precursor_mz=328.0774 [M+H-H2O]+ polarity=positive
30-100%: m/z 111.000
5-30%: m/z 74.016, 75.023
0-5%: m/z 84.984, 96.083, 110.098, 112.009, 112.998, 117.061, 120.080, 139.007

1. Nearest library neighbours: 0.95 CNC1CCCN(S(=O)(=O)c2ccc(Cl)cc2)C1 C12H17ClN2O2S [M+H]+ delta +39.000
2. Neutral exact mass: 345.0802
3. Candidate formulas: C15H20ClNO4S (+1.5 ppm), C17H11N7S (+3.0 ppm), C11H20ClNO9 (-5.7 ppm), C14H9F2N7O2 (+6.1 ppm), C9H9F6N7O (+9.9 ppm); 91 CHNOPSFCl formulas within 10 ppm
4. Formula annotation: C15H20ClNO4S
5. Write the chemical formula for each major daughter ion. 111.000 C6H4Cl+, 75.023 C6H3+, 74.016 C6H2+
6. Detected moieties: carboxylic acid; sulfonamide; benzene ring; piperidine; aryl chloride
7. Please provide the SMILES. c1cc(Cl)ccc1S(=O)(=O)N1CCCCC1CCCC(=O)O
8. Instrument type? Bruker timsTOF Pro 2
9. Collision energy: 60 eV
10. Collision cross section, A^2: 171.6
